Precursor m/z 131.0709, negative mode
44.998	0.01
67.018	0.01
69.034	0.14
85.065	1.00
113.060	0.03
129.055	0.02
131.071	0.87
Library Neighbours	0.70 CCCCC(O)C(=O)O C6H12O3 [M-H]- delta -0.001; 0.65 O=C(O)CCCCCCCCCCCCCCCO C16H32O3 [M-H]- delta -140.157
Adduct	[M-H]-
Neutral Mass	132.0786
Formula	C6H12O3
Fragments	113.060 C6H9O2-, 85.065 C5H9O-, 69.034 C4H5O-
Neutral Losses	H2O (water) to 113.060, CH2O2 (formic acid (or H2O + CO)) to 85.065
Class	Lipids and lipid-like molecules > Fatty Acyls > Fatty acids and conjugates
Smiles	CC(C)CC(O)C(=O)O
Name	(R)-2-Hydroxy-4-methylpentanoic acid
Reported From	Homo sapiens, Annona muricata
Instrument	Orbitrap ID-X
Collision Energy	merged NCE 20/30/60
